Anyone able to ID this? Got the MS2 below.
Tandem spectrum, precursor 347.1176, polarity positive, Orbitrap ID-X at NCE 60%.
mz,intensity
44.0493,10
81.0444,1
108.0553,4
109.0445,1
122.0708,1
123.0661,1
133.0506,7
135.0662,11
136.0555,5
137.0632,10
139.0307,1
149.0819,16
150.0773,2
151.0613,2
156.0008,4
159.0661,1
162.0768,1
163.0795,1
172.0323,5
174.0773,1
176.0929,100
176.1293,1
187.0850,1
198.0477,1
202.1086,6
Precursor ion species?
[M+H]+
Deduce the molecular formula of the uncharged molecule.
C16H16ClFN6
What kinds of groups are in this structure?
aniline nitrogen, benzene ring, piperazine, imidazole, pyrimidine, aryl fluoride, aryl chloride
Any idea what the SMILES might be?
Cn1cnc2c(N3CCN(c4ccc(F)c(Cl)c4)CC3)ncnc21
